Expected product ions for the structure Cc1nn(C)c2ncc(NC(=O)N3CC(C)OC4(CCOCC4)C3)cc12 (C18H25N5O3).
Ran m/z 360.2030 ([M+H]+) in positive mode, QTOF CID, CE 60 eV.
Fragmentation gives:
big peaks, above 30% of base peak: 189.0779 [C9H9N4O+]
mid-size peaks, 5-30%: 119.0249 / 121.0405 [C6H5N2O+] / 148.0515 / 174.0547
small peaks, below 5%: 91.0293 / 105.0456 / 120.0569 / 146.0653 / 160.0512 [C8H6N3O+] / 172.0520 [C9H6N3O+] / 173.0473 [C8H5N4O+]
